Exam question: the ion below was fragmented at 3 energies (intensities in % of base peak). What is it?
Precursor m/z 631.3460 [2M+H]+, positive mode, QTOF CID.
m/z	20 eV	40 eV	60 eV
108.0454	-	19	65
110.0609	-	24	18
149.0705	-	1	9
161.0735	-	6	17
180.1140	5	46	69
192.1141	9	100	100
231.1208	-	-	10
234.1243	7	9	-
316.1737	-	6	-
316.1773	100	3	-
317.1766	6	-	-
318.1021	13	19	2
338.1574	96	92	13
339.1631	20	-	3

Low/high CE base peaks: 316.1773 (C16H22N5O2+) / 192.1141 (C10H14N3O+).
Question: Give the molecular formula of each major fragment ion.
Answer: 316.1773 C16H22N5O2+; 192.1141 C10H14N3O+; 180.1140 C9H14N3O+; 161.0735 C9H9N2O+; 110.0609 C6H8NO+; 108.0454 C6H6NO+
Question: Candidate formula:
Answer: C16H21N5O2
Question: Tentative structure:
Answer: Cc1cc[nH]c1C(=O)NCC1CC(=O)N(C)C1c1cnn(C)c1
